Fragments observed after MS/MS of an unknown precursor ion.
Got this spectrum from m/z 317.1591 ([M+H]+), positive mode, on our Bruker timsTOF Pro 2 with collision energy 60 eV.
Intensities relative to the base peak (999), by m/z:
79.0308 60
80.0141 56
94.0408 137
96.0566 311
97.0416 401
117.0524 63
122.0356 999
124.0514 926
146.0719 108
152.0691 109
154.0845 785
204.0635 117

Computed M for [M+H]+: 317.1591 - 1.0073 = 316.1518
Mass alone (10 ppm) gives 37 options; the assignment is C14H19F3N4O, error +2.3 ppm, RDBE 6.
Consistent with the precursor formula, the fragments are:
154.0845 C6H11F3N+, loss of C8H9N3O
152.0691 C6H9F3N+, loss of C8H11N3O
124.0514 C5H6N3O+, loss of C9H14F3N
122.0356 C5H4N3O+, loss of C9H16F3N
117.0524 C6H7F2+, loss of C8H13FN4O
Cleaved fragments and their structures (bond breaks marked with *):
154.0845 *N1CCCC(C(F)(F)F)C1
152.0691 *N1CCCC(C(F)(F)F)C1
124.0514 *Nc1nnccc1C(*)=O
122.0356 *Nc1nnccc1C(*)=O
The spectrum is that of N-(propan-2-yl)-4-[3-(trifluoromethyl)piperidine-1-carbonyl]pyridazin-3-amine, C14H19F3N4O, SMILES CC(C)Nc1nnccc1C(=O)N1CCCC(C(F)(F)F)C1.
